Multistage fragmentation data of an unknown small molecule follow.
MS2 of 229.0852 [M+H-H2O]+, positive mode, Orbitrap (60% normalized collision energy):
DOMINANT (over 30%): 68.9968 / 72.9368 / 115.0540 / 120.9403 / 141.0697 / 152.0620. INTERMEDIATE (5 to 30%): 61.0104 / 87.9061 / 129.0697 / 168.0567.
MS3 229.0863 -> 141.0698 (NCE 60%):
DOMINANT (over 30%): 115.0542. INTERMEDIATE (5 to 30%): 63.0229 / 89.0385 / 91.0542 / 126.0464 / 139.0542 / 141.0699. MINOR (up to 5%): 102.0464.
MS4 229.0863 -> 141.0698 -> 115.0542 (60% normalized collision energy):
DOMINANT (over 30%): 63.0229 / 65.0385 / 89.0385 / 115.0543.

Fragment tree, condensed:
C14H13O3+ -(C3H4O3)-> C11H9+ -(C2H2)-> C9H7+
Elemental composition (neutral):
C14H14O4
Give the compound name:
(2S,3S)-3-hydroxy-4-methoxy-2-[(E)-2-phenylethenyl]-2,3-dihydropyran-6-one
Enter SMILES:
COC1=CC(=O)OC(C=Cc2ccccc2)C1O
